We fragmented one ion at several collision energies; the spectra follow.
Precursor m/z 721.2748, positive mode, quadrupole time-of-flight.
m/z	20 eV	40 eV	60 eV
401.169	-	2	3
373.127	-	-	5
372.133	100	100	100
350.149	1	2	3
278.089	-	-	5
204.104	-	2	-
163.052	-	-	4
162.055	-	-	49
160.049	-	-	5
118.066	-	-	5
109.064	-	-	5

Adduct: [2M+Na]+
Fragments: 372.133 C20H19N3NaO3+, 162.055 C9H8NO2+
Formula: C20H19N3O3
Name: 6-methoxy-1-[5-(pyridin-3-yl)-1,2-oxazole-3-carbonyl]-2,3,4,5-tetrahydro-1H-1-benzazepine
Smiles: COc1cccc2c1CCCCN2C(=O)c1cc(-c2cccnc2)on1
